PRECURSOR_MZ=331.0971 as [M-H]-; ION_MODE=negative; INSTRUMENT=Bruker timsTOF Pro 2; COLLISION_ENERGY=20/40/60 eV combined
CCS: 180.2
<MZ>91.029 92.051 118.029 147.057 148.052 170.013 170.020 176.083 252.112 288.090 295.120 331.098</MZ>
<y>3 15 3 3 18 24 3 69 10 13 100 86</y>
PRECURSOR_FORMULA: C16H16ClN4O2-. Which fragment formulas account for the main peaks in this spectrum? 295.120 C16H15N4O2-, 176.083 C9H10N3O-, 170.013 C6H5ClN3O-, 148.052 C7H6N3O-, 118.029 C7H4NO-, 92.051 C6H6N-. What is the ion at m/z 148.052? C7H6N3O-. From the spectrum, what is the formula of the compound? C16H17ClN4O2. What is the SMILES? O=C(Nc1ccccc1)C1CCN(c2cn[nH]c(=O)c2Cl)CC1.
